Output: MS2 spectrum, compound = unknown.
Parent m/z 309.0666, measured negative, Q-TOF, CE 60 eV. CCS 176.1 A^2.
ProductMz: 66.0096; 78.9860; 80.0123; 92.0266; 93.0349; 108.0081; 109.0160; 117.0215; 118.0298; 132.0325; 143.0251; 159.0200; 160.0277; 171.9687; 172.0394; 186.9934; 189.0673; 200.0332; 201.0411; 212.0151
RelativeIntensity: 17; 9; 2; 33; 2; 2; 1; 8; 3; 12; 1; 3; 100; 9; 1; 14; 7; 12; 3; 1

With [M-H]- as the ion type, we get M = 309.0666 + 1.0073 = 310.0739.
Mass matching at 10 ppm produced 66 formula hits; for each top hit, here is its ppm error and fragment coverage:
C12H14N4O4S +1.0 ppm, 100%
C9H15FN4O5S -2.7 ppm, 97%
C14H15ClN2O4 +5.9 ppm, 96%
C12H14N4O4S explains the most fragment signal, so it is taken as the formula (+1.0 ppm, 8 rings plus double bonds).
Subformula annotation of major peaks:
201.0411 C9H5N4O2-, loss of C3H8O2S
186.9934 C4H3N4O3S-, loss of C8H10O
118.0298 C7H4NO-, loss of C5H9N3O3S
78.9860 CH3O2S-, loss of C11H10N4O2
66.0096 C2N3-, loss of C10H13NO4S
Annotation: CCOc1cccc(C(=O)Nc2nnc(S(C)(=O)=O)[nH]2)c1, C12H14N4O4S
